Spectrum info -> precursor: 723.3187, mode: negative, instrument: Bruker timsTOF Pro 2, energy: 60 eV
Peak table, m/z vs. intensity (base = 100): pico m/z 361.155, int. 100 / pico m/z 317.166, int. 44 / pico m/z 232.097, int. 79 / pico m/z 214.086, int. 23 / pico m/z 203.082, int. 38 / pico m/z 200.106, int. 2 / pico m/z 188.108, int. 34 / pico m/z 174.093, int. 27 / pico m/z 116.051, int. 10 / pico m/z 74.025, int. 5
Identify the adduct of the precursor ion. [2M-H]-. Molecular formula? C22H22N2O3. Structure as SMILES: O=C(NC(Cc1c[nH]c2ccccc12)C(=O)O)C1CCc2ccccc2C1. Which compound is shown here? 3-(1H-indol-3-yl)-2-[(1,2,3,4-tetrahydronaphthalen-2-yl)formamido]propanoic acid.
